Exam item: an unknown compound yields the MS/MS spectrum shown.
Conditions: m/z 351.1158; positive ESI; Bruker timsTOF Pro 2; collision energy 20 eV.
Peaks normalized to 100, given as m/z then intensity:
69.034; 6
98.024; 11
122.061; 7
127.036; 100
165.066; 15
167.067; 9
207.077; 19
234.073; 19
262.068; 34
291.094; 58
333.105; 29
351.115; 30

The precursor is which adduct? [M+H]+. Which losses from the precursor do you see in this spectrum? H2O (water) to 333.105; C2H4O2 (acetic acid) to 291.094. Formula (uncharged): C17H16F2N2O4. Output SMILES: c1ccc(F)c(F)c1CN(CCC(=O)O)C(=O)c1cc(C2CC2)on1.
